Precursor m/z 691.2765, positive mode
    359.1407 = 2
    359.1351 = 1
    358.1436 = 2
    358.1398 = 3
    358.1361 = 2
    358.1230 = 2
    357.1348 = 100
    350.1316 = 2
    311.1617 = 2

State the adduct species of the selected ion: [2M+Na]+
Neutral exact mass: 334.1430
Molecular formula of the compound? C19H18N4O2
How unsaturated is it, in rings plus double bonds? 13
MS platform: Bruker timsTOF Pro 2
Energy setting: 20 eV
